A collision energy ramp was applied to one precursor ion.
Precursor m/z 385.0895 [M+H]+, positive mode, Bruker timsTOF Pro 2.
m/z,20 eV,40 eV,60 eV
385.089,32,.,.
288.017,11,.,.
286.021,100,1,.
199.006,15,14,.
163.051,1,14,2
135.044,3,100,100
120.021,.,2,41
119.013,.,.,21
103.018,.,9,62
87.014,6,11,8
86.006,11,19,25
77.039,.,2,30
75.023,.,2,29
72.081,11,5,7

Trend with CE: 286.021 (C11H12NO4S2+) dominant early, 135.044 (C8H7O2+) dominant late.
FRAGMENTS: 286.021 C11H12NO4S2+; 199.006 C8H7O4S+; 135.044 C8H7O2+; 120.021 C7H4O2+; 119.013 C7H3O2+; 103.018 C7H3O+; 87.014 C3H5NS+; 86.006 C3H4NS+
FORMULA: C16H20N2O5S2
SMILES: COC(=O)c1cccc(S(=O)(=O)N2CSCC2C(=O)N(C)C2CC2)c1
NAME: methyl 3-({4-[cyclopropyl(methyl)carbamoyl]-1,3-thiazolidin-3-yl}sulfonyl)benzoate
